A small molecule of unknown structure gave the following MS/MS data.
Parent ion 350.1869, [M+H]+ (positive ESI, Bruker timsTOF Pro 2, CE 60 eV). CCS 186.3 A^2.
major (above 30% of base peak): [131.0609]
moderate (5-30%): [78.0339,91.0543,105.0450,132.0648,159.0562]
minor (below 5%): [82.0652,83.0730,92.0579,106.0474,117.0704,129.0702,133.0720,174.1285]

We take [M+H]+, so the intact neutral weighs 350.1869 - 1.0073 = 349.1796 Da.
Searched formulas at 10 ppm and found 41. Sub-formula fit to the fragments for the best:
C18H24FN3O3 -1.6 ppm, 92%
C21H23N3O2 +1.7 ppm, 92%
C14H20FN9O +6.1 ppm, 93%
The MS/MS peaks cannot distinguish C21H23N3O2 from C14H20FN9O. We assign C21H23N3O2 (+1.7 ppm error, RDBE 12).
Key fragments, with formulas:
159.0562 C9H7N2O+, loss of C12H17NO
131.0609 C8H7N2+, loss of C13H17NO2
91.0543 C7H7+, loss of C14H17N3O2
78.0339 C5H4N+, loss of C16H20N2O2
Structural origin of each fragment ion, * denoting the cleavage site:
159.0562 *C(=O)Cc1cn2ccccc2n1
131.0609 *Cc1cn2ccccc2n1
Everything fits O=C(Cc1cn2ccccc2n1)N1CCCC(CO)(c2ccccc2)C1, a C21H23N3O2 molecule.
